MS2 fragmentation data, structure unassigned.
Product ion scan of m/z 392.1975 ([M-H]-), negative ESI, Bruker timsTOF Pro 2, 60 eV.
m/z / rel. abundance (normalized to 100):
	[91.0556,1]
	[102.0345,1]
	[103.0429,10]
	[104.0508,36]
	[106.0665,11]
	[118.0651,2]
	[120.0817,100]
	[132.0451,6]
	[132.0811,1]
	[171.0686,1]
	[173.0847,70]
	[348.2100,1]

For [M-H]- the neutral molecule weighs 392.1975 + 1.0073 = 393.2048.
63 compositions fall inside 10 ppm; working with C23H27N3O3 (-1.2 ppm; RDBE 12).
Fragment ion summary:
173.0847 C11H11NO-, loss of C12H15N2O2
132.0451 C8H6NO-, loss of C15H20N2O2
120.0817 C8H10N-, loss of C15H16N2O3
106.0665 C7H8N-, loss of C16H18N2O3
104.0508 C7H6N-, loss of C16H20N2O3
103.0429 C7H5N-, loss of C16H21N2O3
Substructures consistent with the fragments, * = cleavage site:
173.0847 *Cc1ccc(NC(=O)C2(*)CC2)cc1
132.0451 *Cc1ccc(NC(*)=O)cc1
Identified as Cc1cccc(N2CCN(Cc3ccc(NC(=O)C4(C(=O)O)CC4)cc3)CC2)c1 (molecular formula C23H27N3O3).
Be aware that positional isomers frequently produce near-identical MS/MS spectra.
